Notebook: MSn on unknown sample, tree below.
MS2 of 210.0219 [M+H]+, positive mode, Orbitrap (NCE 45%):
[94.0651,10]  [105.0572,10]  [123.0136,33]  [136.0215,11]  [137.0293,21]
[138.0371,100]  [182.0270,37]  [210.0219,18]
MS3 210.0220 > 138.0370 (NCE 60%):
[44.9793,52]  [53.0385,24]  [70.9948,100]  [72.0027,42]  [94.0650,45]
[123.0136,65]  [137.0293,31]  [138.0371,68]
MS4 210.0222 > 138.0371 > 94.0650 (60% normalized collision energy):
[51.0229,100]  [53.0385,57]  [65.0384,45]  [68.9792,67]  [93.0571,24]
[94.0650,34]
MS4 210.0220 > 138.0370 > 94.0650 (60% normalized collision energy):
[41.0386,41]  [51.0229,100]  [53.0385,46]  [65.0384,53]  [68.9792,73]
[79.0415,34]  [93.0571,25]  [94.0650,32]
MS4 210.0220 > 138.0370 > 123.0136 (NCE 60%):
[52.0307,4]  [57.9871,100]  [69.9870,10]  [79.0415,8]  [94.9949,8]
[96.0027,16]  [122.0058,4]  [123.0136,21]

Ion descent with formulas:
C9H8NO3S+ -(C2O3)-> C7H8NS+ -(CS)-> C6H8N+
C9H8NO3S+ -(C2O3)-> C7H8NS+ -(CS)-> C6H8N+
C9H8NO3S+ -(C2O3)-> C7H8NS+ -(CH3)-> C6H5NS+
formula	C9H7NO3S
smiles	Cc1sc(-c2ccco2)nc1C(=O)O
